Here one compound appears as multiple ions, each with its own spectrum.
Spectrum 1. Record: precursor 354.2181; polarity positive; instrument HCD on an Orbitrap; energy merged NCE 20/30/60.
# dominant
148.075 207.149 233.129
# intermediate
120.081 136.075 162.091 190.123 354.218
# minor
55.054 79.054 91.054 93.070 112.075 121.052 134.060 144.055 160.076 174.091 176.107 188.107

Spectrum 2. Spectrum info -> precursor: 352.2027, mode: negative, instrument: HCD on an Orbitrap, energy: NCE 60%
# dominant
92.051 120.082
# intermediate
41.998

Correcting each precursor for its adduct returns 353.2108 from 354.2181 as [M+H]+, 353.2100 from 352.2027 as [M-H]-.
Question: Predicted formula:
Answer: C21H27N3O2
Question: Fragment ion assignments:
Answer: from the [M+H]+ precursor, 233.129 C13H17N2O2+, 207.149 C12H19N2O+, 190.123 C12H16NO+, 148.075 C9H10NO+, 136.075 C8H10NO+
Question: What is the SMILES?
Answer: COc1ccccc1N1CCC(CNC(=O)c2cc3c([nH]2)CCCC3)C1
